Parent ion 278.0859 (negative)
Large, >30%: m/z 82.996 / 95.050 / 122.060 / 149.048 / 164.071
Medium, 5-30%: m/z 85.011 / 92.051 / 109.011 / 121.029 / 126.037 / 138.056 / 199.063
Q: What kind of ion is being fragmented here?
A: [M-H]-
Q: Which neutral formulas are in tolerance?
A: C12H11F2N5O (0.0 ppm), C14H17NO3S (+0.9 ppm), C12H19F2NS2 (+1.7 ppm), C10H17NO8 (-8.0 ppm), C6H13F4N5O3 (-8.2 ppm); 25 CHNOPSFCl formulas within 10 ppm
Q: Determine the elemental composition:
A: C14H17NO3S
Q: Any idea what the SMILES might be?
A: Cc1cc(C(=O)NC(CCO)c2cccs2)c(C)o1
Q: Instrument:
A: Bruker timsTOF Pro 2
Q: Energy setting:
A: 40 eV
Q: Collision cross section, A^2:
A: 167.8
